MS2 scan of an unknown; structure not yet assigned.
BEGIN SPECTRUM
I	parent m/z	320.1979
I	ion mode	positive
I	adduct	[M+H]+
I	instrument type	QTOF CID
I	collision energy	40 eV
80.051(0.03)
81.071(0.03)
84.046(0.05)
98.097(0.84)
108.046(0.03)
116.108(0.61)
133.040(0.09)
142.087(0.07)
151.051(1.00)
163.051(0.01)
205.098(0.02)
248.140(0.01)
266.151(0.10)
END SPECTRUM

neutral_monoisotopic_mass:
319.1896
Elemental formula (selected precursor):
C17H26N3O3+
For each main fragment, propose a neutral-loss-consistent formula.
266.151 C13H20N3O3+, 151.051 C7H7N2O2+, 133.040 C7H5N2O+, 116.108 C6H14NO+, 98.097 C6H12N+
What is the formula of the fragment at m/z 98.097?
C6H12N+
Precursor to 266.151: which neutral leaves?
C4H6
Assigned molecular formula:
C17H25N3O3
Rings/DBs:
7
Substructures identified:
urea, pyridine, morpholine
Proposed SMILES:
n1ccc(CNC(=O)N2CC(C)OC(C)C2)cc1OCC1CC1
Library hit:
(2R,6S)-N-{[2-(cyclopropylmethoxy)pyridin-4-yl]methyl}-2,6-dimethylmorpholine-4-carboxamide
